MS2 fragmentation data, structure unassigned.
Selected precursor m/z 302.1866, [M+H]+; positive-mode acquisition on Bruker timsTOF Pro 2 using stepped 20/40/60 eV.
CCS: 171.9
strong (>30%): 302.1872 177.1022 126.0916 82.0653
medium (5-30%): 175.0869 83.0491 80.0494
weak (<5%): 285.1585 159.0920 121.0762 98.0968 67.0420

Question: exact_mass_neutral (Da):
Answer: 301.1790
Question: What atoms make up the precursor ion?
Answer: C17H24N3O2+
Question: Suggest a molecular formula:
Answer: C17H23N3O2
Question: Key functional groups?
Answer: amide; lactam; secondary amine; benzene ring; piperidine
Question: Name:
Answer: N-[4-(2-oxopyrrolidin-1-yl)phenyl]-2-(piperidin-4-yl)acetamide
Question: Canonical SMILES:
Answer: O=C(CC1CCNCC1)Nc1ccc(N2CCCC2=O)cc1
